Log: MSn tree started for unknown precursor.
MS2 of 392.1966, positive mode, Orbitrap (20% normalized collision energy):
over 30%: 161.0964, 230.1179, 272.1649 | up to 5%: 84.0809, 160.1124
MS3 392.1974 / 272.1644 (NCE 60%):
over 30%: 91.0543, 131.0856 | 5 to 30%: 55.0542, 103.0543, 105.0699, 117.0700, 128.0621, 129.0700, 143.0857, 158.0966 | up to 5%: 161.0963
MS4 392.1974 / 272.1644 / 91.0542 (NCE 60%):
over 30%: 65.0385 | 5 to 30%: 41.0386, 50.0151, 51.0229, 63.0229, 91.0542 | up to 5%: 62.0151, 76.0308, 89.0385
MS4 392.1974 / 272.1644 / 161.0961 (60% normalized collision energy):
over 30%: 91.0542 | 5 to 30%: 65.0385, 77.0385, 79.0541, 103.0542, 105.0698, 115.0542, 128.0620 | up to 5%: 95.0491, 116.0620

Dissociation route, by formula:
C23H26N3O3+, minus C6H4N2O gives C17H22NO2+, minus C10H15NO2 gives C7H7+
C23H26N3O3+, minus C6H4N2O gives C17H22NO2+, minus C6H9NO gives C11H13O+
- What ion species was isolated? [M+H]+
- What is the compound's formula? C23H25N3O3
- Connectivity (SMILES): N#Cc1cccnc1OC1CCN(C(=O)C2(c3ccccc3)CCOCC2)CC1
